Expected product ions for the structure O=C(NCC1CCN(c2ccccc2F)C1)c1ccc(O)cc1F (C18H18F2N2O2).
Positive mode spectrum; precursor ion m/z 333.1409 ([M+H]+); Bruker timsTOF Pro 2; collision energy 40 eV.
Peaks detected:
above 30% of base peak: 139.020
5-30%: 195.130,178.104,124.056
below 5%: 164.088,150.072,111.025,83.030
CCS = 174.2
